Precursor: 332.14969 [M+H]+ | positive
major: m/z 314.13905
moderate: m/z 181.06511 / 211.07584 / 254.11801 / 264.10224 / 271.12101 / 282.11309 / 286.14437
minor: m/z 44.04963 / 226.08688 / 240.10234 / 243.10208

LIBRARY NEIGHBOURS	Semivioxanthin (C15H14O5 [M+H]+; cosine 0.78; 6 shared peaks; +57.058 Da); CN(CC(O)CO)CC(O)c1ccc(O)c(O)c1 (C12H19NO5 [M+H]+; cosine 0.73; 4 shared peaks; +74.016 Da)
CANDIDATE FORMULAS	C11H27ClN3O4P (-1.1 ppm), C18H21NO5 (+1.3 ppm), C19H17N5O (-2.7 ppm), C10H25N3O7S (+3.3 ppm); 21 CHNOPSFCl formulas within 5 ppm
FORMULA	C18H21NO5
PRECURSOR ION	C18H22NO5+
GROUPS	alcohol; methoxy; tertiary amine; benzene ring; pyrrolidine
SMILES	c12cc3c(cc1OCO2)COC1(O)CN(C)C2CC(OC)C=CC321
NAME	Tazettine
REPORTED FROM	Lycoris radiata, Hippeastrum puniceum, Narcissus tazetta, Ungernia vvedenskyi and others
INSTRUMENT	Orbitrap ID-X
COLLISION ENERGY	30% (normalized)
